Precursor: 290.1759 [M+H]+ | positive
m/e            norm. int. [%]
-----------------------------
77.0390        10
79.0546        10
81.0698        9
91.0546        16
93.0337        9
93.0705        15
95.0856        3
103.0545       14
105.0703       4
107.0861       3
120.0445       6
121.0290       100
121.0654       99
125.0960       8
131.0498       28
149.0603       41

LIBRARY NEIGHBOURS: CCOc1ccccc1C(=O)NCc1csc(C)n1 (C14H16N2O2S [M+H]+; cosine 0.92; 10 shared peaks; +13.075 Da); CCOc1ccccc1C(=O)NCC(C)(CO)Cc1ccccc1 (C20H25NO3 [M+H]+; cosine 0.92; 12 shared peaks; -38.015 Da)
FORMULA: C17H23NO3
PRECURSOR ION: C17H24NO3+
FRAGMENTS: 149.0603 C9H9O2+; 131.0498 C9H7O+; 121.0654 C8H9O+; 121.0290 C7H5O2+; 103.0545 C8H7+; 93.0705 C7H9+; 91.0546 C7H7+; 77.0390 C6H5+
SMILES: c1cccc(C(=O)NC2(C)CCOC2C2CC2)c1OCC
INSTRUMENT: Bruker timsTOF Pro 2
COLLISION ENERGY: 40 eV
CCS: 165.8
